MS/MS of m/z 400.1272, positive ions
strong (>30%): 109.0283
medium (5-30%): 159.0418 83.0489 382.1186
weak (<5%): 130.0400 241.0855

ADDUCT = [M+H]+
FORMULA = C21H16F3N3O2
FRAGMENTS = 159.0418 C8H6F3+; 130.0400 C7H4N3+; 109.0283 C6H5O2+; 83.0489 C5H7O+
SMILES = Cc1occc1C(=O)Nc1nn(Cc2ccc(C(F)(F)F)cc2)c2ccccc12
NAME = NP-G2-044
INSTRUMENT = Orbitrap ID-X
COLLISION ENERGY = NCE 45%
